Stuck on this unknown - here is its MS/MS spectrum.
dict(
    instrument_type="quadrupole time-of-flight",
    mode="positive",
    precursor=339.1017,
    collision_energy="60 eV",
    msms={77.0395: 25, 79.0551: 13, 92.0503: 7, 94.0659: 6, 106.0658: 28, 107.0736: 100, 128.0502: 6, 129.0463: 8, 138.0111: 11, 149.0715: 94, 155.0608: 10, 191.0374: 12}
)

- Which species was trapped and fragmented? [M+H]+
- Neutral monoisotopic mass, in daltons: 338.0934
- Identify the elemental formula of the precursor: C18H16ClN4O+
- Propose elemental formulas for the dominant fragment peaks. 149.0715 C8H9N2O+, 107.0736 C7H9N+, 106.0658 C7H8N+, 79.0551 C6H7+, 77.0395 C6H5+
- What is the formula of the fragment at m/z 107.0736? C7H9N+
- What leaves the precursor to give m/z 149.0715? C10H7ClN2
- Informative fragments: 77.0395 = phenyl
- Best-fit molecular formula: C18H15ClN4O
- Count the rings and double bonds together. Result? 13
- Structural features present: amide; benzene ring; pyridine; pyrimidine; aryl chloride
- Propose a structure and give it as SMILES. Cc1cncc(CNC(=O)c2ccnc(-c3ccc(Cl)cc3)n2)c1
